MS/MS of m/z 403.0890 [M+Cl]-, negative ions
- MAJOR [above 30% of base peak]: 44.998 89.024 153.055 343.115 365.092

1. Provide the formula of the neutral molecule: C20H20N2O3S
2. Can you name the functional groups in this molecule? methoxy, urea, benzene ring, thiophene
3. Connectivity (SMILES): COc1cc(NC(=O)NCc2ccccc2-c2ccsc2)cc(OC)c1
4. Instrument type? Orbitrap ID-X
5. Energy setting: NCE 20%
